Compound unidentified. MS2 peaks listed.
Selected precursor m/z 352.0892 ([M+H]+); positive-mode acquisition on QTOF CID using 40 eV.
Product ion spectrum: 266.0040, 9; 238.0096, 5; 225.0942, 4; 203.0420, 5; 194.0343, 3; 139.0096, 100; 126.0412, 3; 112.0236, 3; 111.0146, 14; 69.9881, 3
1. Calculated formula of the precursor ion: C16H19ClN3O2S+
2. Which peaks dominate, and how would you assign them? 266.0040 C12H9ClNO2S+, 238.0096 C11H9ClNOS+, 111.0146 C5H5NS+
3. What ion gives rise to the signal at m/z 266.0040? C12H9ClNO2S+
4. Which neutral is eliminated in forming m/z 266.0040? C4H10N2
5. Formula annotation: C16H18ClN3O2S
6. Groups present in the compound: amide; primary amine; benzene ring; pyrrolidine; thiazole; aryl chloride
7. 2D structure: Cc1nc(COc2ccc(Cl)cc2)sc1C(=O)N1CCC(N)C1
8. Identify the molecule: (3S)-1-{2-[(4-chlorophenoxy)methyl]-4-methyl-1,3-thiazole-5-carbonyl}pyrrolidin-3-amine
